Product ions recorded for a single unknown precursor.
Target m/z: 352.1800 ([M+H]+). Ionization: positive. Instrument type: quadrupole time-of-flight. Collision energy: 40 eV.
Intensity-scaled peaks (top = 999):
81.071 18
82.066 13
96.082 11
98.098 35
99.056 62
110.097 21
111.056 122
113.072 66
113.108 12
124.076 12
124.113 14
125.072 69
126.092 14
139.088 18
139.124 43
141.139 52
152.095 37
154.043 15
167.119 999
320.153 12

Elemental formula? C18H26ClN3O2
What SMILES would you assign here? COC(CNC(=O)N1CCC2CCC(C1)N2C)c1ccc(Cl)cc1
What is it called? N-[2-(4-chlorophenyl)-2-methoxyethyl]-9-methyl-3,9-diazabicyclo[4.2.1]nonane-3-carboxamide
